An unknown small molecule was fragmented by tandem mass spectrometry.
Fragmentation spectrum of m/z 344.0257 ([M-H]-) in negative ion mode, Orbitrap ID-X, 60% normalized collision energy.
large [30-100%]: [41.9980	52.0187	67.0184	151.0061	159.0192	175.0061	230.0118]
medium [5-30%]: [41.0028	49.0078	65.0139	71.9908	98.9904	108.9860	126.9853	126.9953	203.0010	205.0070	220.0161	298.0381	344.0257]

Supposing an [M-H]- ion, M works out to 344.0257 + 1.0073 = 345.0330 Da.
Taking C16H12ClN3O2S from the 55 candidates at 5 ppm (-2.6 ppm error, RDBE 12).
Consistent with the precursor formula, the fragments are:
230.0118 C11H5ClN3O-, loss of C5H6OS
205.0070 C9H5N2O2S-, loss of C7H6ClN
175.0061 C9H4ClN2-, loss of C7H7NO2S
159.0192 C8H3N2O2-, loss of C8H8ClNS
67.0184 C4H3O-, loss of C12H8ClN3OS
49.0078 C4H-, loss of C12H10ClN3O2S
41.9980 CNO-, loss of C15H11ClN2OS; cyanate
Interpreted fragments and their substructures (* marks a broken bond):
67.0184 *c1ccco1
Structure: O=C(Nc1c2c(nn1-c1cccc(Cl)c1)CSC2)c1ccco1 (C16H12ClN3O2S).
